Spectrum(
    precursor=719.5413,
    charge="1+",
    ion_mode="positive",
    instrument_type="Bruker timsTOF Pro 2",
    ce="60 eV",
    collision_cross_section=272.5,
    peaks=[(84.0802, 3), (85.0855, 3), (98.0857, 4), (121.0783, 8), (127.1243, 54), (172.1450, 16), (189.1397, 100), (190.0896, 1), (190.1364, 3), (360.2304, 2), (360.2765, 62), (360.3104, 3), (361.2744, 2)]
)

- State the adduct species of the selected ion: [2M+H]+
- Assigned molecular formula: C20H33N5O
- Formula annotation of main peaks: 360.2765 C20H34N5O+, 190.1364 C11H16N3+, 189.1397 C12H17N2+, 172.1450 C8H18N3O+, 127.1243 C7H15N2+, 121.0783 C7H9N2+, 98.0857 C5H10N2+, 84.0802 C5H10N+
- Enter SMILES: CC(C(=O)NC1CCCc2cn(C3CCCC3)nc21)N1CCN(C)CC1
- Compound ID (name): N-(2-cyclopentyl-4,5,6,7-tetrahydro-2H-indazol-7-yl)-2-(4-methylpiperazin-1-yl)propanamide
